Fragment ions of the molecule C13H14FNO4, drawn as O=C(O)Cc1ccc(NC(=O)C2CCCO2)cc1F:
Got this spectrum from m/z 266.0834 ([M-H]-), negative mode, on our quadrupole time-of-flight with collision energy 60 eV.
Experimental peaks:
(124.059 12); (120.045 27); (114.035 11); (110.041 43); (104.050 12)
(103.043 17); (102.035 100); (67.018 7)
